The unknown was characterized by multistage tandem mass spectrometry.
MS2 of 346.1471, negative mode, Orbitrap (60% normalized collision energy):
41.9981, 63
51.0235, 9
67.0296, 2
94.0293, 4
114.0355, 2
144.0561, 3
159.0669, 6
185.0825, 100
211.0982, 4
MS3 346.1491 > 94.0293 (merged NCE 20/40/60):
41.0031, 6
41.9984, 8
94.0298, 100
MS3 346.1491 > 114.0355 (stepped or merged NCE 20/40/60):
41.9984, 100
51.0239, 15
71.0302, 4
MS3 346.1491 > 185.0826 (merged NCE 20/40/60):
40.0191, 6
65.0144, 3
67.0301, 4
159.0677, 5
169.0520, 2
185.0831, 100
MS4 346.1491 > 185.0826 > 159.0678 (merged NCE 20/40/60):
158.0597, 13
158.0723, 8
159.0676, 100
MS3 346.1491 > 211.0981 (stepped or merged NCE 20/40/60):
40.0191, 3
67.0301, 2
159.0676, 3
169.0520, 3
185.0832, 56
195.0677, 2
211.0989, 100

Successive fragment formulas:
C17H18F2N5O- -(C12H14F2N4)-> C5H4NO-
C17H18F2N5O- -(C7H9F2NO)-> C10H9N4- -(C2H2)-> C8H7N4-
C17H18F2N5O- -(C5H7F2NO)-> C12H11N4-
- Ion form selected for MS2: [M-H]-
- Anyone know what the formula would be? C17H19F2N5O
- Structure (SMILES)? C=CCC(F)(F)C(=O)N1CCN(c2cc(-c3cccnc3)[nH]n2)CC1
